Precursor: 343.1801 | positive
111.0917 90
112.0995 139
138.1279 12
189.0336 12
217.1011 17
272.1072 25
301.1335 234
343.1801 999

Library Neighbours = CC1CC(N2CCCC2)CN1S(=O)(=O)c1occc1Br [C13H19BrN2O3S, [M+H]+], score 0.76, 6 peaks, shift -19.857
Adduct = [M+H]+
Formula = C15H26N4O3S
Precursor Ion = C15H27N4O3S+
Fragments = 301.1335 C12H21N4O3S+; 112.0995 C6H12N2+; 111.0917 C6H11N2+
Smiles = COCCn1cc(S(=O)(=O)N2CC(N3CCCC3)CC2C)cn1
Instrument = Orbitrap ID-X
Collision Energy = 20% (normalized)
